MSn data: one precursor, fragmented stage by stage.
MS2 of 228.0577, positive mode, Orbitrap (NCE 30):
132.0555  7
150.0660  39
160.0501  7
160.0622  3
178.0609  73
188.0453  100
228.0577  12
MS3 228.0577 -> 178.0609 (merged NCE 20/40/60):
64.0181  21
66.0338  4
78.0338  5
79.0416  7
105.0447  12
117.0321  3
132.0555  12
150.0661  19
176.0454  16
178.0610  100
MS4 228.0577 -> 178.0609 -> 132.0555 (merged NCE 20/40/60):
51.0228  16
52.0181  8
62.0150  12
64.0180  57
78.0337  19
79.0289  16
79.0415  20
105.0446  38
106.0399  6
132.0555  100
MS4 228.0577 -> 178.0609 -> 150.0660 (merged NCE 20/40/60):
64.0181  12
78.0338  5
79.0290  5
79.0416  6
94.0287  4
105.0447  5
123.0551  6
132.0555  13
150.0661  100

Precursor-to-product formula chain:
C9H8F2N3O2+ -(CF2)-> C8H8N3O2+ -(CH2O2)-> C7H6N3+
C9H8F2N3O2+ -(CF2)-> C8H8N3O2+ -(CO)-> C7H8N3O+
ADDUCT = [M+H]+
FORMULA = C9H7F2N3O2
SMILES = Cn1ncc2nc(C(F)F)c(C(=O)O)cc21
